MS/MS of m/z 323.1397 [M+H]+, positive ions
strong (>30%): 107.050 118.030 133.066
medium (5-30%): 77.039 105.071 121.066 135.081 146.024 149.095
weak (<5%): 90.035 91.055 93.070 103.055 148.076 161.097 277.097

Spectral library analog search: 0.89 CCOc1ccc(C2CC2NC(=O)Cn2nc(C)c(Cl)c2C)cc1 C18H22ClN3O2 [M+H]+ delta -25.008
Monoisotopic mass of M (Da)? 322.1317
Formula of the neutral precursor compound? C19H18N2O3
Functional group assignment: amide, benzene ring, pyridine, furan
Write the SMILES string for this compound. CCOc1ccc(C2CC2NC(=O)c2nccc3occc23)cc1
Assigned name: N-[(1R,2S)-2-(4-ethoxyphenyl)cyclopropyl]furo[3,2-c]pyridine-4-carboxamide
MS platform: Bruker timsTOF Pro 2
CE: 40 eV
Collision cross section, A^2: 185.1
